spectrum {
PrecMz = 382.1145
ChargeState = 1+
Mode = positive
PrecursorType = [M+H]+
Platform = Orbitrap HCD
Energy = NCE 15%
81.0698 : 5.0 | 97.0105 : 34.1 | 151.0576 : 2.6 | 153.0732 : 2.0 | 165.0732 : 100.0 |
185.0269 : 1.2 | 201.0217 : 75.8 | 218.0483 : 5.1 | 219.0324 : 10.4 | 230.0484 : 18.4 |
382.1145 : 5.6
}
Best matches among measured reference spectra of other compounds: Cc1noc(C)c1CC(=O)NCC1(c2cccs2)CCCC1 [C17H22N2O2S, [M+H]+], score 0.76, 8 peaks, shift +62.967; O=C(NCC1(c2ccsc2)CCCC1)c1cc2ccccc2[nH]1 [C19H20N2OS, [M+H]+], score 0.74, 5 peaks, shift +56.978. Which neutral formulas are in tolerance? C9H25FN5O4PS2 (+0.7 ppm), C18H23NO4S2 (+1.0 ppm), C15H19ClF3N3O3 (+1.4 ppm), C12H24N5O3PS2 (+3.7 ppm), C18H18ClF2N3O2 (+4.4 ppm); 61 CHNOPSFCl formulas within 5 ppm. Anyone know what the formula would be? C18H23NO4S2. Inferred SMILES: COc1ccc(S(=O)(=O)NCC2(c3cccs3)CCCC2)c(OC)c1.
